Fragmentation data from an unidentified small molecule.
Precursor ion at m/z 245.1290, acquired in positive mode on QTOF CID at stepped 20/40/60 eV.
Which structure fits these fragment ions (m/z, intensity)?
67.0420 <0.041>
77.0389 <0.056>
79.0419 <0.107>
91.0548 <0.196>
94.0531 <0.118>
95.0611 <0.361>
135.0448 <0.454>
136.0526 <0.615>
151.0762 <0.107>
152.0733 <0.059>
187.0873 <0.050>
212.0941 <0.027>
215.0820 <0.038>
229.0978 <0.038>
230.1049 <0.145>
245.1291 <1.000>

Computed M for [M+H]+: 245.1290 - 1.0073 = 244.1217
Of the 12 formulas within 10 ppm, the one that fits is C14H16N2O2 (+2.2 ppm, RDBE 8).
Going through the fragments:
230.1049 C13H14N2O2+, loss of a methyl radical (CH3)
151.0762 C9H11O2+, loss of C5H6N2
136.0526 C8H8O2+, loss of C6H9N2
135.0448 C8H7O2+, loss of C6H10N2
95.0611 C5H7N2+, loss of C9H10O2
94.0531 C5H6N2+, loss of C9H11O2
91.0548 C7H7+, loss of C7H10N2O2; benzyl/tropylium
79.0419 C5H5N+, loss of C9H12NO2
77.0389 C6H5+, loss of C8H12N2O2; phenyl
Output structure COc1cccc(CNc2cccnc2)c1OC, formula C14H16N2O2.
